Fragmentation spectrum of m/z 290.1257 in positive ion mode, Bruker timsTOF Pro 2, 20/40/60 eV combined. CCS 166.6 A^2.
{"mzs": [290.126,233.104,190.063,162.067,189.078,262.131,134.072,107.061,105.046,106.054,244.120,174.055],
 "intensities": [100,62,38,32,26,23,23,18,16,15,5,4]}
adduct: [M+H]+
neutral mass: 289.1175
precursor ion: C13H16N5O3+
fragments: 262.131 C12H16N5O2+; 244.120 C12H14N5O+; 233.104 C11H13N4O2+; 190.063 C9H8N3O2+; 189.078 C9H9N4O+; 162.067 C8H8N3O+; 134.072 C7H8N3+
neutral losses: CO (carbon monoxide) to 262.131
formula: C13H15N5O3
rdbe: 9
groups: amide; lactam; pyridine; piperazine; pyrazole
smiles: Cc1cc(C(=O)N2CCNC(=O)C2)c2c(=O)[nH]n(C)c2n1
name: 4-{1,6-dimethyl-3-oxo-1H,2H,3H-pyrazolo[3,4-b]pyridine-4-carbonyl}piperazin-2-one
